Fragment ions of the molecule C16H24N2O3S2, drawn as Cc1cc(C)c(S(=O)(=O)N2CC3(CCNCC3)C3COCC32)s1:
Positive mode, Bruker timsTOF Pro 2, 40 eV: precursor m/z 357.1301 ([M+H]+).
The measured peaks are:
174.989(100),127.022(48),151.123(30),111.027(25),357.131(23),245.096(19),122.097(15),181.134(13),108.081(13),99.027(11),165.139(11),152.118(8)
